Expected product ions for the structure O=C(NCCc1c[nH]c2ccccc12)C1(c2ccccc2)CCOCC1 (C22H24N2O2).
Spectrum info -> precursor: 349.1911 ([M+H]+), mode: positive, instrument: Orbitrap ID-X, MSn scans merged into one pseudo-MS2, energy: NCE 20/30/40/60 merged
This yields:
65.038:13 77.038:5 91.054:64 103.054:19 105.070:20 115.054:16 117.057:9 117.070:23 128.062:27 131.085:33 143.073:12 143.085:26 144.081:77 145.065:4 161.096:100 349.191:46
